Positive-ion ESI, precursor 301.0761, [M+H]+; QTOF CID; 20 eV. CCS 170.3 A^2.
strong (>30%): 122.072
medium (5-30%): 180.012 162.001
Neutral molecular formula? C14H12N4O2S
Rings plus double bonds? 11
Report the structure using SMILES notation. O=C(OCCNc1ncccn1)c1cnc2ccsc2c1
